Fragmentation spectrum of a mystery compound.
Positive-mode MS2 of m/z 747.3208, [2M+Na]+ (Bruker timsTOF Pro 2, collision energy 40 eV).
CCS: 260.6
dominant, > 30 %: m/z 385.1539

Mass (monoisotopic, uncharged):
362.1642
Formula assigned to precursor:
C38H46F2N4NaO8+
What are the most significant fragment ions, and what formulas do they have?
385.1539 C19H23FN2NaO4+
Identify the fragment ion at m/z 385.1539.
C19H23FN2NaO4+
So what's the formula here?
C19H23FN2O4
Unsaturation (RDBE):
9
Notes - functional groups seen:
amide; imide; benzene ring; aryl fluoride
Output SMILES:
CCOc1cc(F)ccc1NC(=O)C(C)N1C(=O)C2CCCCC2C1=O
